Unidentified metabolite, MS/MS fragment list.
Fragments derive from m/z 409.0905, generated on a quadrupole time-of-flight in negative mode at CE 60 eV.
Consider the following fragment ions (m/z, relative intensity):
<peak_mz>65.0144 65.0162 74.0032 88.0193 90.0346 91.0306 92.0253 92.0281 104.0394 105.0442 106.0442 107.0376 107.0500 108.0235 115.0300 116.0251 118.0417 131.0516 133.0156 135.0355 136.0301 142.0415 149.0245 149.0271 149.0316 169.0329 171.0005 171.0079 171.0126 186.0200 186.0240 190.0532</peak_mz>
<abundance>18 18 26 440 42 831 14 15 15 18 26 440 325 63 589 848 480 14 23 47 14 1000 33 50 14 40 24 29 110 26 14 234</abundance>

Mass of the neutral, [M-H]- basis: 409.0905 + 1.0073 = 410.0978 Da
Of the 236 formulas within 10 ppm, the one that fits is C16H16F2N6O3S (+1.2 ppm, RDBE 11).
Here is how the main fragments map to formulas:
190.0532 C8H5FN5-, loss of C8H10FNO3S
149.0271 C6H2FN4-, loss of C10H13FN2O3S
107.0500 C7H7O-, loss of C9H8F2N6O2S
These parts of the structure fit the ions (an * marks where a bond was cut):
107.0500 *c1ccc(OC)cc1
Correct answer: COc1ccc(S(=O)(=O)N2CC(Nc3ccc4nnc(C(F)F)n4n3)C2)cc1 with formula C16H16F2N6O3S
